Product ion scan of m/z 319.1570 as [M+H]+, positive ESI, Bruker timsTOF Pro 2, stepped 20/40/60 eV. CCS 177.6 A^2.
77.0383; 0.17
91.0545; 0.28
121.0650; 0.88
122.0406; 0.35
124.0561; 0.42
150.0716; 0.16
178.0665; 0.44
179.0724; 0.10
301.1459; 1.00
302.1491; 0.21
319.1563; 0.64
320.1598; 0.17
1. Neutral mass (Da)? 318.1492
2. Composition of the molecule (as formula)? C16H19FN4O2
3. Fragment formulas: 301.1459 C16H18FN4O+, 178.0665 C10H9FNO+, 124.0561 C7H7FN+
4. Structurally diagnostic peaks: 77.0383 = phenyl
5. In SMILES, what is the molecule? CC(O)CCc1cn(C2CCN(c3ccccc3F)C2=O)nn1
